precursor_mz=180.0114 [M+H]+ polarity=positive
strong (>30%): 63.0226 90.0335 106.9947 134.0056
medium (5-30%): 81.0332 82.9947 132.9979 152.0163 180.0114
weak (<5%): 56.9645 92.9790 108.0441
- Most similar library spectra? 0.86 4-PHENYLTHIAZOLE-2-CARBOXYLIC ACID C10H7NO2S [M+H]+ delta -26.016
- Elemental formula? C8H5NO2S
- Which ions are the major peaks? 152.0163 C7H6NOS+; 134.0056 C7H4NS+; 132.9979 C7H3NS+
- Losses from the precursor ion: CO (carbon monoxide) to 152.0163; CH2O2 (formic acid (or H2O + CO)) to 134.0056
- Identify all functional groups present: carboxylic acid; pyridine; thiophene
- Exam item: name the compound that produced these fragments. thieno[3,2-b]pyridine-3-carboxylic acid
- Elucidated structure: O=C(O)c1csc2cccnc12
- Which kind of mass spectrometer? Orbitrap ID-X
- Collision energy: NCE 75
